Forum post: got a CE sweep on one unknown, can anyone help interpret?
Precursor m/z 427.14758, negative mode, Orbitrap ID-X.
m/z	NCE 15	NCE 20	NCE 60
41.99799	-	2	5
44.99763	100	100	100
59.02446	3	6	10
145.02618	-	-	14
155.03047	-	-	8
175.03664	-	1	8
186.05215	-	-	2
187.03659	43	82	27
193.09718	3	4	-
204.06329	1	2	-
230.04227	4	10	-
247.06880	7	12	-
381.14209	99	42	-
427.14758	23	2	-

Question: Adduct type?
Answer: [M+HCOO]-
Question: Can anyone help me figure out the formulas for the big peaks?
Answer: 381.14209 C19H20F3N2O3-
Question: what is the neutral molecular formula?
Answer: C19H21F3N2O3
Question: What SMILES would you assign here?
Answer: COc1ccc(CCNC(=O)NCC(O)c2ccc(C(F)(F)F)cc2)cc1
